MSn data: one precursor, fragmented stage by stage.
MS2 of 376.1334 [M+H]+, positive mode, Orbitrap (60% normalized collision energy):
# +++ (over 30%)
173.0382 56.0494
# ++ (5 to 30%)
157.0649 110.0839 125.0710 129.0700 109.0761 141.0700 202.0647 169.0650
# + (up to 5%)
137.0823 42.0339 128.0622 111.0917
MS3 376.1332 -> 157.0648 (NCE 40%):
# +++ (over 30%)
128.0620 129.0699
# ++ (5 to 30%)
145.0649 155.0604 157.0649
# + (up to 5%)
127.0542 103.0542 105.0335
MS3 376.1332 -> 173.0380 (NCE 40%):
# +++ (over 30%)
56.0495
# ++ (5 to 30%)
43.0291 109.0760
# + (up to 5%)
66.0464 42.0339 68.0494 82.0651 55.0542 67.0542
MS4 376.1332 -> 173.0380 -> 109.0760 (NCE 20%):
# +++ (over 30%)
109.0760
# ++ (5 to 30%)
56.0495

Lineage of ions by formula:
C18H22N3O4S+ -(C7H13N3O3S)-> C11H9O+
C18H22N3O4S+ -(C12H13NO2)-> C6H9N2O2S+ -(O2S)-> C6H9N2+
formula	C18H21N3O4S
smiles	c1cccc2c1C(=O)OC21CCN(S(=O)(=O)c2c(C)nn(C)c2C)CC1
